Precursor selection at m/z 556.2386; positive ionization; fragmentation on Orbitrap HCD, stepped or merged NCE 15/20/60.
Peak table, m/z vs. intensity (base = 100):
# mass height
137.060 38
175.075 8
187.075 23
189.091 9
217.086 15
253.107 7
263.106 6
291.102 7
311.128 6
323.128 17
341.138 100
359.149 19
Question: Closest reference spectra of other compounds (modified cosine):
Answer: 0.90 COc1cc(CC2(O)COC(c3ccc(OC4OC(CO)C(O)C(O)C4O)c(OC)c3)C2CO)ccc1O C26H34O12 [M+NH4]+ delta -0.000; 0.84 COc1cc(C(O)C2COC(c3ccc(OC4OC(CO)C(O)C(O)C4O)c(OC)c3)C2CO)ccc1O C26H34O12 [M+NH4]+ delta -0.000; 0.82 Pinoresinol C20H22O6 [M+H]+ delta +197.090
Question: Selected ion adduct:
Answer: [M+NH4]+
Question: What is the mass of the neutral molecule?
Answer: 538.2050
Question: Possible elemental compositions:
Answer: C24H36F2O9S (-0.1 ppm), C22H38F4O6S2 (+0.3 ppm), C26H34O12 (-0.5 ppm), C36H27FN2O2 (-1.6 ppm), C16H32ClF4N10O2P (-4.5 ppm); 235 CHNOPSFCl formulas within 5 ppm
Question: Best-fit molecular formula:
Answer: C26H34O12
Question: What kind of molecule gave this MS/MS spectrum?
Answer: Lignan glycosides
Question: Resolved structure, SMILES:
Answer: COc1cc2c(cc1O)C(c1ccc(OC3OC(CO)C(O)C(O)C3O)c(OC)c1)C(CO)C(O)(CO)C2
Question: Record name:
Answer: (+)-Cycloolivil glucoside
Question: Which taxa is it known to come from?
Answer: Stereospermum cylindricum
